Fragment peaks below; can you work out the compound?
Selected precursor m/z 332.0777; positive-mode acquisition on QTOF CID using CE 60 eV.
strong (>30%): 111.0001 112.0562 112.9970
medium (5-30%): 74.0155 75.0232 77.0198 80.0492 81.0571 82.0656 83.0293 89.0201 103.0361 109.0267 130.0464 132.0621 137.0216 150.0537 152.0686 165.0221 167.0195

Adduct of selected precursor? [M+H]+
Enter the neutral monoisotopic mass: 331.0699
The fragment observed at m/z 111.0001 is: C6H4Cl+
What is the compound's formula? C14H13ClF3N3O
Can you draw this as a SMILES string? CN1CC(c2nc(-c3cccc(Cl)c3)no2)C(C(F)(F)F)C1
